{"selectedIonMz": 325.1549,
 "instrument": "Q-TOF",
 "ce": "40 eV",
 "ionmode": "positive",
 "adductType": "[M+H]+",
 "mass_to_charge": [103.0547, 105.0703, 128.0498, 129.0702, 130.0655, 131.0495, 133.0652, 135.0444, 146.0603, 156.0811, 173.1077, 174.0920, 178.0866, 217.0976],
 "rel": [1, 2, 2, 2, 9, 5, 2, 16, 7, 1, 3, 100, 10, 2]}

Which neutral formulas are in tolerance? C19H20N2O3 (+0.7 ppm), C9H18F2N8O3 (+1.9 ppm), C17H25O4P (-4.4 ppm), C9H21FN8O2S (-4.9 ppm), C11H21FN4O6 (+9.6 ppm); 44 CHNOPSFCl formulas within 10 ppm. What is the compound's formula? C19H20N2O3. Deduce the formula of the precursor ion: C19H21N2O3+. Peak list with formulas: 178.0866 C10H12NO2+; 174.0920 C11H12NO+; 146.0603 C9H8NO+; 135.0444 C8H7O2+; 131.0495 C9H7O+; 130.0655 C9H8N+. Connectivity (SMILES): N(CCN1CCc2ccccc2C1=O)C(=O)c1occ2c1CCC2.
